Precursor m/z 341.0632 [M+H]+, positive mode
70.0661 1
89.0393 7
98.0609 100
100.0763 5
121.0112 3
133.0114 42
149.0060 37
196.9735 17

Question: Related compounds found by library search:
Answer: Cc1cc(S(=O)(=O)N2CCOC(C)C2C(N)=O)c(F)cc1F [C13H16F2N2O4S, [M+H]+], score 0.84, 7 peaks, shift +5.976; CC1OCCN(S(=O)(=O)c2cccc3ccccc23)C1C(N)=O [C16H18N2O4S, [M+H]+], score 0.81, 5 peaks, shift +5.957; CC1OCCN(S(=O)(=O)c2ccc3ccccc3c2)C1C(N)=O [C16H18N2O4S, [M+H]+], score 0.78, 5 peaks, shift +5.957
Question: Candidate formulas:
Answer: C14H14ClFN4OS (-0.5 ppm), C14H16N2O4S2 (+2.3 ppm), C11H15ClF2N4O2S (-3.8 ppm), C17H10ClFN4O (+9.4 ppm); 120 CHNOPSFCl formulas within 10 ppm
Question: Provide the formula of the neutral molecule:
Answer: C14H16N2O4S2
Question: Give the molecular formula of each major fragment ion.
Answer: 196.9735 C8H5O2S2+; 133.0114 C8H5S+; 100.0763 C5H10NO+; 98.0609 C5H8NO+
Question: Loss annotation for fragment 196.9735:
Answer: C6H12N2O2
Question: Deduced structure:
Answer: CC1OCCN(S(=O)(=O)c2csc3ccccc23)C1C(N)=O
Question: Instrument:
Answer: Bruker timsTOF Pro 2
Question: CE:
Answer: 40 eV
Question: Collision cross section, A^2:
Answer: 168.7
